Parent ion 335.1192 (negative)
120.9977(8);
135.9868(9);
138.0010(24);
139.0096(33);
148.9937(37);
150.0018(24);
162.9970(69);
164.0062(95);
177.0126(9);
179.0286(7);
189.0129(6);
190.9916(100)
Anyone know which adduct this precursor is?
[M-H]-
What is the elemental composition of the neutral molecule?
C15H20N4O3S
Give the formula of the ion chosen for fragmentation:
C15H19N4O3S-
Annotate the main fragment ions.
190.9916 C8H3N2O2S-, 177.0126 C8H5N2OS-, 164.0062 C7H4N2OS-, 162.9970 C7H3N2OS-, 150.0018 C7H4NOS-
Known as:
2-(carbamoylamino)-N-(4-methoxy-1,3-benzothiazol-2-yl)hexanamide
Structure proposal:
CCCCC(NC(N)=O)C(=O)Nc1nc2c(OC)cccc2s1
MS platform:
Bruker timsTOF Pro 2
Energy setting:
60 eV
CCS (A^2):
184.7
